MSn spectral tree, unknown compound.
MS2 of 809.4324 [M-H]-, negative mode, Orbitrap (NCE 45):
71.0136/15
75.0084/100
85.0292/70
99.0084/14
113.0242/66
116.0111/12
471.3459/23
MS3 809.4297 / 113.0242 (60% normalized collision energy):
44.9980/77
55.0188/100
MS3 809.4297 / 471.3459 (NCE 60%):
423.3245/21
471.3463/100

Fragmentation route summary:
C42H65O15-, minus C37H60O12 gives C5H5O3-
C42H65O15-, minus C12H18O11 gives C30H47O4-
Formula	C42H66O15
Class	Lipids and lipid-like molecules > Prenol lipids > Terpene glycosides
Np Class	Terpenoids; Triterpenoids
Smiles	CC1(C)CCC2(C(=O)OC3OC(CO)C(O)C(O)C3O)CCC3(C)C(=CCC4C5(C)CC(O)C(OC6OC(C(=O)O)C(O)C(O)C6O)C(C)(C)C5CCC43C)C2C1
Reported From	Galium rivale
